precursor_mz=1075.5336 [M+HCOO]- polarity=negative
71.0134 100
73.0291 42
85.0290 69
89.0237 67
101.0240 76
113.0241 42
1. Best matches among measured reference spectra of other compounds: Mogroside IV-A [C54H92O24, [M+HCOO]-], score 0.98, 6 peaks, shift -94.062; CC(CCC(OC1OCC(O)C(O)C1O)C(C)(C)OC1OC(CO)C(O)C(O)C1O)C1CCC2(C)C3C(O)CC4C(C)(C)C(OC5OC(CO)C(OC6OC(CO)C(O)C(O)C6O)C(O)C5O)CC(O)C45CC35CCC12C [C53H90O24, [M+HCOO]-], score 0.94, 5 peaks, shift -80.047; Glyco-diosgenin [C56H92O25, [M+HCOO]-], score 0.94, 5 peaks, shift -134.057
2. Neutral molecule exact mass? 1030.5349
3. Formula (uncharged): C51H82O21
4. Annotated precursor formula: C52H83O23-
5. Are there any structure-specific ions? 113.0241 = hexuronic-acid or hexose ring fragment
6. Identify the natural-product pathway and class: Terpenoids; Steroids; Furostane steroids
7. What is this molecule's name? Pseudoprotodioscin
8. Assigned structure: CC1=C(CCC(C)COC2OC(CO)C(O)C(O)C2O)OC2CC3C4CC=C5CC(OC6OC(CO)C(OC7OC(C)C(O)C(O)C7O)C(O)C6OC6OC(C)C(O)C(O)C6O)CCC5(C)C4CCC3(C)C12
9. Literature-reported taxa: Smilax china, Dioscorea panthaica and others
10. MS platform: Orbitrap ID-X
11. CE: NCE 60
